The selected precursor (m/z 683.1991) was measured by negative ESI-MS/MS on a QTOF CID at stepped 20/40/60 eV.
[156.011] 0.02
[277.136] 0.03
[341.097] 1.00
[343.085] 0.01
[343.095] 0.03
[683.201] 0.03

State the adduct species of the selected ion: [2M-H]-. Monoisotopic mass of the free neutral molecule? 342.1038. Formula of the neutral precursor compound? C18H18N2O3S. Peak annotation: 341.097 C18H17N2O3S-. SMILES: NS(=O)(=O)c1ccc(C(=O)NC2C3CCc4ccccc4C32)cc1. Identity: N-{1H,1aH,2H,3H,7bH-cyclopropa[a]naphthalen-1-yl}-4-sulfamoylbenzamide.
